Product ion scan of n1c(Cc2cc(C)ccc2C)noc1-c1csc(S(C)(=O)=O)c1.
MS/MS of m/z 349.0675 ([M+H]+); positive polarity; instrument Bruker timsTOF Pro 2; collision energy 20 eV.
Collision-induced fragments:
>30%: 188.9681	119.0863
5-30%: 349.0680	190.9638	162.0922
<5%: 187.9838	161.1085
